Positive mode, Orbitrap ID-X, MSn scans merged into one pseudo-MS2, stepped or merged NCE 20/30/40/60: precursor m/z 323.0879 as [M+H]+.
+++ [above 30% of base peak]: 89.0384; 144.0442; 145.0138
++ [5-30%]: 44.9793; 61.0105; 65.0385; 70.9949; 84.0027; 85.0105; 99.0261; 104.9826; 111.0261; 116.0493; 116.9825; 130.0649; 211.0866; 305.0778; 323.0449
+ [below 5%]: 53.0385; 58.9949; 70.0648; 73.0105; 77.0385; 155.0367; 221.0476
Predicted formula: C15H18N2O2S2. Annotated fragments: 145.0138 C6H9S2+, 144.0442 C9H6NO+, 116.9825 C4H5S2+, 116.0493 C8H6N+, 104.9826 C3H5S2+, 99.0261 C5H7S+, 85.0105 C4H5S+, 61.0105 C2H5S+. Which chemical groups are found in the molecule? amide, alcohol, thioether, benzene ring, indole. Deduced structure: O=C(NCC1(O)CSCCSC1)c1cc2ccccc2[nH]1.
